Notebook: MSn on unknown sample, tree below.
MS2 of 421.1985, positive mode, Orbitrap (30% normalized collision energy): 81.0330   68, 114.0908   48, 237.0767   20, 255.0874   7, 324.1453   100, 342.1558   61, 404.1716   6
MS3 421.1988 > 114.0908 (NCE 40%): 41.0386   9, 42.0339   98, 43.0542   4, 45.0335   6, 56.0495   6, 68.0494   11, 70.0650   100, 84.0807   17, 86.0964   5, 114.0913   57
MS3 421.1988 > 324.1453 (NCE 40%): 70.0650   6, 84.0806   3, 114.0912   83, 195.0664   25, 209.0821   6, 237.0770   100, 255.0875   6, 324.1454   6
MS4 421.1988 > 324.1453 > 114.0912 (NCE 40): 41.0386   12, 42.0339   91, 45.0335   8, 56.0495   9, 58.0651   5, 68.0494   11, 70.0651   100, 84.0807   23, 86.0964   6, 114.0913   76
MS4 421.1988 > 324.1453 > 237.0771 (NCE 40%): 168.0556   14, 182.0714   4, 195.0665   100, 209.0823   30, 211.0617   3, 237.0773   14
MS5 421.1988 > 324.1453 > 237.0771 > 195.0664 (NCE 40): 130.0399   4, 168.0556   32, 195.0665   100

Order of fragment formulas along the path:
C22H25N6O3+ -(C16H13N5O2)-> C6H12NO+
C22H25N6O3+ -(C5H7NO)-> C17H18N5O2+ -(C11H6N4O)-> C6H12NO+
C22H25N6O3+ -(C5H7NO)-> C17H18N5O2+ -(C4H9NO)-> C13H9N4O+ -(C2H2O)-> C11H7N4+
Q: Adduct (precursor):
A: [M+H]+
Q: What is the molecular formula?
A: C22H24N6O3
Q: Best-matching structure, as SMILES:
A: Nc1c(C(=O)NCc2ccco2)c2nc3ccccc3nc2n1CCN1CCOCC1
